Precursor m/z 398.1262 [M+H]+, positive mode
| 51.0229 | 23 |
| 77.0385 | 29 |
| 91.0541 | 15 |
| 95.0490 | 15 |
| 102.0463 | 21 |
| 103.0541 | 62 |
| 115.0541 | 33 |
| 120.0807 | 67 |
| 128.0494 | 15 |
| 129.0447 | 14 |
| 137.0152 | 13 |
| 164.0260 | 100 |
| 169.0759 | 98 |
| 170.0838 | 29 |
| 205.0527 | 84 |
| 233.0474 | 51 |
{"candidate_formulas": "C21H20ClN3O3 (-1.0 ppm), C22H15N5O3 (+3.6 ppm), C11H21Cl2F4N7 (+4.4 ppm), C19H19N5O3S (-4.9 ppm); 72 CHNOPSFCl formulas within 5 ppm", "formula": "C21H20ClN3O3", "precursor_ion": "C21H21ClN3O3+", "diagnostic_ions": "120.0807 = phenylalanine immonium; 91.0541 = benzyl/tropylium; 77.0385 = phenyl", "smiles": "Cc1[nH]nc(-c2ccc(Cl)cc2)c1CC(=O)NC(Cc1ccccc1)C(=O)O", "instrument": "Orbitrap ID-X, MSn scans merged into one pseudo-MS2", "collision_energy": "stepped or merged NCE 20/30/40/60"}
